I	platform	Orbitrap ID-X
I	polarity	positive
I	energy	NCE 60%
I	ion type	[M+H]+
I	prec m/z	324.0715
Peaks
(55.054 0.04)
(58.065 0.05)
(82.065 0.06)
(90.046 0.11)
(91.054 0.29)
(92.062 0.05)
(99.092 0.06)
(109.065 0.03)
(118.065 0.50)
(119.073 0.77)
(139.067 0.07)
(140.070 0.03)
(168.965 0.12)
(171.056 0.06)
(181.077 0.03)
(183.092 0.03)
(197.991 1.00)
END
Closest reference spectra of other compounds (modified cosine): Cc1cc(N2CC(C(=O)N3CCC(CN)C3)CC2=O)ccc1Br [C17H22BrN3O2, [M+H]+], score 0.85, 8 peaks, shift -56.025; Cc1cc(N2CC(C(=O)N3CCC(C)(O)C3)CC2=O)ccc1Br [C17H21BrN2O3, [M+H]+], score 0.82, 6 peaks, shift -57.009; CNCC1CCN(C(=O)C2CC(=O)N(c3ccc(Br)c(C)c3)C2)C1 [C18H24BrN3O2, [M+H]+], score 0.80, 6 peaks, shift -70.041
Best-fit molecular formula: C14H18BrN3O
Connectivity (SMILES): Cc1ccc(NCc2nc(CC(C)C)no2)cc1Br
